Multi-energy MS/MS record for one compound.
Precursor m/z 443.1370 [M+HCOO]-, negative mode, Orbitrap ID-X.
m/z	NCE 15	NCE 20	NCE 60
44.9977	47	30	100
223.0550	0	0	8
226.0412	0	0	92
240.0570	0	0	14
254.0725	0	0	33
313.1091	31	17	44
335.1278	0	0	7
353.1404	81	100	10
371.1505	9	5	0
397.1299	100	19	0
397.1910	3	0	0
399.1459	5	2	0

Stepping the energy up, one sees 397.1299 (C20H18FN4O4-) lose its lead to 44.9977 (CHO2-).
Empirical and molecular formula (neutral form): C20H19FN4O4. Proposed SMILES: O1CCNC2CN(c3c(F)cc4c(=O)c(C(=O)O)cn(C5CC5)c4c3C#N)CC12. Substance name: Finafloxacin.
